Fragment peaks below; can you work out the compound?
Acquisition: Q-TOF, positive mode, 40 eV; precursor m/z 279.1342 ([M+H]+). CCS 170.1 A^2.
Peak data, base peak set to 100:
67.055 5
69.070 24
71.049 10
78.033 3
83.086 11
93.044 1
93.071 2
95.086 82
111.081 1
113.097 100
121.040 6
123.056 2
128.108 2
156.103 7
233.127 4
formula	C14H18N2O4
smiles	CC(NC(=O)c1ccc(C(=O)O)nc1)C1CCOCC1
